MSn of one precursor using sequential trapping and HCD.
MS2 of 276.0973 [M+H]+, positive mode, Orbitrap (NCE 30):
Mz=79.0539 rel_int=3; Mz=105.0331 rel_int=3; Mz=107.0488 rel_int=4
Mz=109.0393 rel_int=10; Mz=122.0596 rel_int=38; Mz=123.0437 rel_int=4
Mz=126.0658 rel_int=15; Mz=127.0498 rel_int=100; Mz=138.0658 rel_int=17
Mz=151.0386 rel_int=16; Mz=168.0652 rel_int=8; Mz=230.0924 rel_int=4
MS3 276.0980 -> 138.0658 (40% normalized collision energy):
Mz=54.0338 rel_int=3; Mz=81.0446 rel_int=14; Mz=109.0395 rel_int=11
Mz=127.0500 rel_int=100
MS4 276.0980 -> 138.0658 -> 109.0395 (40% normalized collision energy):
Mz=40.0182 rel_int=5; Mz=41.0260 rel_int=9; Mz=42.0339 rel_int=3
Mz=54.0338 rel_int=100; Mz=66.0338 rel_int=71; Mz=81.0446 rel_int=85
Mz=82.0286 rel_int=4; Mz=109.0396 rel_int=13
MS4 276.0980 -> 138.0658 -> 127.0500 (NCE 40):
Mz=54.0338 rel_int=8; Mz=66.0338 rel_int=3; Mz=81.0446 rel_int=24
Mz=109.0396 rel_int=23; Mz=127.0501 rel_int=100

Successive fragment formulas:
C13H14N3O4+ -(C7H6O3)-> C6H8N3O+ -(CH3N)-> C5H5N2O+
Question: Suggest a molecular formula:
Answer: C13H13N3O4
Question: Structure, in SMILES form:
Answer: Cc1ncc(C(=O)N2CCc3occc3C2C(=O)O)[nH]1
